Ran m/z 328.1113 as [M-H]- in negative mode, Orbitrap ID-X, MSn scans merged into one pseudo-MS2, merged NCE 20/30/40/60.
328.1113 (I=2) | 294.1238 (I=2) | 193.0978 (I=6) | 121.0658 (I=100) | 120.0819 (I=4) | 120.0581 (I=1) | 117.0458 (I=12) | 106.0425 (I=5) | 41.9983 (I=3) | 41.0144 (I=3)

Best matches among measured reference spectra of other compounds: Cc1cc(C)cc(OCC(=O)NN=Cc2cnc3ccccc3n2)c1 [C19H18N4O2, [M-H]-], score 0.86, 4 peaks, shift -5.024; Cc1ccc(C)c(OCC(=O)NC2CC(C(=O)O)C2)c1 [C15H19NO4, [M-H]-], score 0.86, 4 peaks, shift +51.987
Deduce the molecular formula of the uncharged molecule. C17H19N3O2S
Can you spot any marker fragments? 41.9983 = cyanate
Give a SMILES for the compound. Cc1ccc(C)c(OCC(=O)NNC(=S)Nc2ccccc2)c1
Compound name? 2-[(2,5-dimethylphenoxy)acetyl]-N-phenylhydrazinecarbothioamide
